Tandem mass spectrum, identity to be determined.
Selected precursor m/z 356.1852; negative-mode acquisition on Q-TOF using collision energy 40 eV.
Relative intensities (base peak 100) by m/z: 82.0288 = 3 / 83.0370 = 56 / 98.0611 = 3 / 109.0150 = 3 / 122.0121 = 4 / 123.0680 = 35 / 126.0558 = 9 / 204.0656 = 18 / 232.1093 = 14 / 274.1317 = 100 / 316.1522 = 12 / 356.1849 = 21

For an [M-H]- ion, the uncharged species has mass 356.1852 + 1.0073 = 357.1925 Da.
43 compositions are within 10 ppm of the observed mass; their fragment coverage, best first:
C17H23N7O2 +3.2 ppm, 100%
C12H23F4N7O +6.9 ppm, 97%
C17H31N3OS2 +4.5 ppm, 96%
Preferred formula C17H23N7O2 -- +3.2 ppm, RDBE 10, strongest fragment support.
Proposed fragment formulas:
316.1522 C14H18N7O2-, loss of C3H4
232.1093 C12H14N3O2-, loss of C5H8N4
126.0558 C6H8NO2-, loss of C11H14N6
123.0680 C5H7N4-, loss of C12H15N3O2
109.0150 C3HN4O-, loss of C14H21N3O
98.0611 C5H8NO-, loss of C12H14N6O
83.0370 C2H3N4-, loss of C15H19N3O2
Possible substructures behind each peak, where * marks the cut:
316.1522 *n1cnnc1NC(=O)C1CC(=O)N(CC)C1c1cnn(C)c1C
232.1093 *C(=O)C1CC(=O)N(CC)C1c1cnn(C)c1C
123.0680 *Nc1nncn1C1CC1
109.0150 *C(=O)Nc1nncn1*
Pretty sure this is CCN1C(=O)CC(C(=O)Nc2nncn2C2CC2)C1c1cnn(C)c1C - formula checks out as C17H23N7O2.
